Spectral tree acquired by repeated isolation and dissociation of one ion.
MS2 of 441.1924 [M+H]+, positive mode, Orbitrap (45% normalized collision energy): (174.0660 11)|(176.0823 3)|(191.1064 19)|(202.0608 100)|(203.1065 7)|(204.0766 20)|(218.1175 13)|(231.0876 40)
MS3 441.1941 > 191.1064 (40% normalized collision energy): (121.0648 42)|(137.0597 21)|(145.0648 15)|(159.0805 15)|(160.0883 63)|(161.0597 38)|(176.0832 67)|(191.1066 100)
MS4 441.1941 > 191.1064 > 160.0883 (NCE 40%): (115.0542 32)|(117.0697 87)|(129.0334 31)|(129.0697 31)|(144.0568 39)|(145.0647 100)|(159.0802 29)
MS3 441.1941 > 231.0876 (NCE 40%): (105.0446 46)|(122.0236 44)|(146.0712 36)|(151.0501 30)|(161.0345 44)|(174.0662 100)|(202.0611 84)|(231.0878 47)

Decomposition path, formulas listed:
C23H26FN4O4+ -(C11H11FN4O2)-> C12H15O2+ -(CH3O)-> C11H12O+
C23H26FN4O4+ -(C12H15FO2)-> C11H11N4O2+
{"formula": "C23H25FN4O4", "smiles": "COc1cc(OC)cc(C2(F)CCN(C(=O)c3ccc(=O)n(-c4cnn(C)c4)c3)CC2)c1"}
